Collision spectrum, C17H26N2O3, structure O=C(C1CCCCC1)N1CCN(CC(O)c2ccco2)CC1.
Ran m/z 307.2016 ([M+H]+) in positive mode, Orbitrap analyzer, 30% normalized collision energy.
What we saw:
ProductMz: 55.0542 70.0651 71.0603 83.0854 97.0760 101.0232 111.0804 152.0706 154.1225 177.1025 178.1101 179.1180 180.1384 207.1492 209.1650 246.1486 261.1236 289.1913 307.2023
norm. int.: 6 4 4 90 5 2 7 7 2 4 7 100 4 4 5 3 4 77 2
